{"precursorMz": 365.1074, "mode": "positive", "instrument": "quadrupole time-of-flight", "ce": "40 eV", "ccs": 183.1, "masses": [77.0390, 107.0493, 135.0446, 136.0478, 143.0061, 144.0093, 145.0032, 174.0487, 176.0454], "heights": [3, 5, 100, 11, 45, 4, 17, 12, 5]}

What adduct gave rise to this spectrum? [M+H]+. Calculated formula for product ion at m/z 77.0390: C6H5+. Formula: C18H18ClFN2O3. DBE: 10. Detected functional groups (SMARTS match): amide; methoxy; benzene ring; aryl fluoride; aryl chloride. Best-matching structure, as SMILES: COc1ccc(C(=O)NCC(=O)N(C)Cc2c(F)cccc2Cl)cc1.
